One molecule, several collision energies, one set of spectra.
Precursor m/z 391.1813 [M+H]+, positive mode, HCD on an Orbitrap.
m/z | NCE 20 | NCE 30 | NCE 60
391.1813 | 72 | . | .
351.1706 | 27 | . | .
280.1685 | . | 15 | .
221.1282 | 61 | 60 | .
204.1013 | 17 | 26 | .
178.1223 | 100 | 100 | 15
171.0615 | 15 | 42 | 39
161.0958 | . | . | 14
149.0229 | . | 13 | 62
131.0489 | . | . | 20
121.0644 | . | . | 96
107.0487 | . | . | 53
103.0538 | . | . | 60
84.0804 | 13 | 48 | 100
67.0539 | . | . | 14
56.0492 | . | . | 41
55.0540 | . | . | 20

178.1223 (C11H16NO+) is most intense at low collision energy but is overtaken by 84.0804 (C5H10N+) at high collision energy.
Fragments: 351.1706 C21H23N2O3+, 221.1282 C12H17N2O2+, 204.1013 C12H14NO2+, 178.1223 C11H16NO+, 171.0615 C9H9F2O+, 161.0958 C11H13O+, 131.0489 C9H7O+, 121.0644 C8H9O+
Formula: C21H24F2N2O3
Smiles: CC(NC(=O)N1CCC(c2ccc(O)cc2)CC1)c1cccc(OC(F)F)c1
